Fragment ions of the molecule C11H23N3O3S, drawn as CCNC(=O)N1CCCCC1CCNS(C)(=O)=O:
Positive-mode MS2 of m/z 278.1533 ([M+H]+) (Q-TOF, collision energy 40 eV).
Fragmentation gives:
<mz_array>67.0547 70.0653 84.0813 95.0864 108.0121 110.0972 111.1045 112.0761 112.1127 148.0437 155.1185 207.1163</mz_array>
<intensity_array>62 87 300 317 468 74 89 261 318 101 1000 471</intensity_array>
<label>"C5H7+" "C4H8N+" "C5H10N+" "C7H11+" "C2H6NO2S+" "C7H12N+" "C7H13N+" "C6H10NO+" "C7H14N+" "C5H10NO2S+" "C8H15N2O+" "C8H19N2O2S+"</label>
CCS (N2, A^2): 159.3
